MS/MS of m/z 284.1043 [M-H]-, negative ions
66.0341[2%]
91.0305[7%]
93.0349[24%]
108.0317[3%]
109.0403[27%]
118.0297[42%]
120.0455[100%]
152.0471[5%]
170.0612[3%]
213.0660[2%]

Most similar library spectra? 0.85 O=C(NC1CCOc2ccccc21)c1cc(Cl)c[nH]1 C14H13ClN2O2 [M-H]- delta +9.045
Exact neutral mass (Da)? 285.1113
Give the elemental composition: C15H15N3O3
Substance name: N4-(3,4-dihydro-2H-1-benzopyran-4-yl)-1H-pyrrole-2,4-dicarboxamide
Q: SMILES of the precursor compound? NC(=O)c1cc(C(=O)NC2CCOc3ccccc32)c[nH]1
MS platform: Bruker timsTOF Pro 2
CE: 40 eV
CCS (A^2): 172.9
